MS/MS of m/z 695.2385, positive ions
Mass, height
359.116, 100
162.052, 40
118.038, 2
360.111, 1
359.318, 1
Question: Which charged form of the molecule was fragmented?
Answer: [2M+Na]+
Question: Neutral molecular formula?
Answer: C15H20N4O3S
Question: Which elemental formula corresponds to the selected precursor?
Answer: C30H40N8NaO6S2+
Question: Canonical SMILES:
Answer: C(c1ccc(S(=O)(=O)Nc2c(C(N)=O)n[nH]c2C)cc1)C(C)C
Question: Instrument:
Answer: Bruker timsTOF Pro 2
Question: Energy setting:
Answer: stepped 20/40/60 eV
Question: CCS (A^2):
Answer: 268.9
